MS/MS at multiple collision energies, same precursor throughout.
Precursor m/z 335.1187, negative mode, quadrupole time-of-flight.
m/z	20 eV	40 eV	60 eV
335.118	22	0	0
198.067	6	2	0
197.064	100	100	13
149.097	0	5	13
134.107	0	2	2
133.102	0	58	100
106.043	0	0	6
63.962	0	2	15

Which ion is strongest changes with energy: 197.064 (C10H13O2S-) at the low end, 133.102 (C10H13-) at the high end.
{"adduct": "[M-H]-", "fragments": "197.064 C10H13O2S-, 133.102 C10H13-, 63.962 O2S-", "formula": "C15H20N4O3S", "smiles": "C(N)(=O)c1n[nH]c(C)c1NS(=O)(=O)c1ccc(CC(C)C)cc1"}
